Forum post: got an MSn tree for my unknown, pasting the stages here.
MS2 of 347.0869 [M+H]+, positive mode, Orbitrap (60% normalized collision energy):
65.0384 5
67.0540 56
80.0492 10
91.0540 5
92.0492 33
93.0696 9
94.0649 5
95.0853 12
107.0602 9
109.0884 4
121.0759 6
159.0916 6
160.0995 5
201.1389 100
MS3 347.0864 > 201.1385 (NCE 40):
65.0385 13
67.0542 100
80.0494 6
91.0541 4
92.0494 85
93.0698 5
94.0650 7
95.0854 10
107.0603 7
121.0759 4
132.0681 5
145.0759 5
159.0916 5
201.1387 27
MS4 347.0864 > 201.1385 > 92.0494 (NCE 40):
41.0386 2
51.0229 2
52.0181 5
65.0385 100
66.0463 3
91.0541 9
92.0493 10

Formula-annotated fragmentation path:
C16H20BrN4+ -(C3H3BrN2)-> C13H17N2+ -(C7H11N)-> C6H6N+
Suggest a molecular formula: C16H19BrN4. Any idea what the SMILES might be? Brc1cnn(C2CC3CCC(C2)N3Cc2ccncc2)c1.
